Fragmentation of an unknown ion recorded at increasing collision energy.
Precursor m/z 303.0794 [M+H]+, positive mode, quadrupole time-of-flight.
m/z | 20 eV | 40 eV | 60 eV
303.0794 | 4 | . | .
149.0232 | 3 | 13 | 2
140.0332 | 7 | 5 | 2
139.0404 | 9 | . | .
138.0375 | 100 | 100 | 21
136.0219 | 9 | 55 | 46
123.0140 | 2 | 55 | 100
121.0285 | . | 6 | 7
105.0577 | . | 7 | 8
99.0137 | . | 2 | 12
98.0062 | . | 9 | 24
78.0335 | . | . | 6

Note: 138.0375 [C7H8NS+] is the top peak at low CE, replaced by 123.0140 [C6H5NS+] once the energy is high.
Question: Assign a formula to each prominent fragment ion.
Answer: 149.0232 C8H5O3+; 138.0375 C7H8NS+; 136.0219 C7H6NS+; 123.0140 C6H5NS+; 99.0137 C4H5NS+; 98.0062 C4H4NS+
Question: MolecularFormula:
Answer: C15H14N2O3S
Question: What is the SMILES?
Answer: O=C(O)c1cccc(C(=O)NC(c2nccs2)C2CC2)c1
Question: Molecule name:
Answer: 3-{[cyclopropyl(1,3-thiazol-2-yl)methyl]carbamoyl}benzoic acid
